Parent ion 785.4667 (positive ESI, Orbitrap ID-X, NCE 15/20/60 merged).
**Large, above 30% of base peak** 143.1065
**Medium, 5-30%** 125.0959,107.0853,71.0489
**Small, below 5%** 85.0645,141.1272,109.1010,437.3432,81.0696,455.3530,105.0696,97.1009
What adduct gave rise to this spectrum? [M+H]+. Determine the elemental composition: C41H68O14. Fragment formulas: 143.1065 C8H15O2+; 141.1272 C9H17O+; 125.0959 C8H13O+; 109.1010 C8H13+; 107.0853 C8H11+; 85.0645 C5H9O+; 81.0696 C6H9+; 71.0489 C4H7O+. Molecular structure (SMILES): CC(C)(O)C1CCC(C)(C2C(O)CC3(C)C4CC(OC5OC(CO)C(O)C(O)C5O)C5C(C)(C)C(OC6OCC(O)C(O)C6O)CCC56CC46CCC23C)O1. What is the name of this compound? Astragaloside IV. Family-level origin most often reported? Fabaceae.
